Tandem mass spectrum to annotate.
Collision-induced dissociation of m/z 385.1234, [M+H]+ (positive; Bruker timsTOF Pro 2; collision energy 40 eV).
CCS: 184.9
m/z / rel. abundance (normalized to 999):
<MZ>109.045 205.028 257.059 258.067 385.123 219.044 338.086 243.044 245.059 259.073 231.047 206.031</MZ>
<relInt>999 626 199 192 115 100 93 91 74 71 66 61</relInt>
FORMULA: C20H18ClFN4O
SMILES: N#Cc1c(N2CCC(CO)(Cc3ccc(F)cc3)C2)nc2cc(Cl)ccn12
